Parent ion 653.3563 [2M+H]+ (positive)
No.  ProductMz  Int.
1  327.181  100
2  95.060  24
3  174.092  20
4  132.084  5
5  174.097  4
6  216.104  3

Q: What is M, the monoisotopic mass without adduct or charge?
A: 326.1743
Q: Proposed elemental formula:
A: C18H22N4O2
Q: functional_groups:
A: amide, benzene ring, imidazole
Q: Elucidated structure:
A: CC(=O)N1CCc2ccccc2C1CC(=O)NCc1cncn1C
Q: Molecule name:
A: 2-(2-acetyl-1,2,3,4-tetrahydroisoquinolin-1-yl)-N-[(1-methyl-1H-imidazol-5-yl)methyl]acetamide
Q: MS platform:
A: Bruker timsTOF Pro 2
Q: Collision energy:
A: stepped 20/40/60 eV
Q: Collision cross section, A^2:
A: 250.5
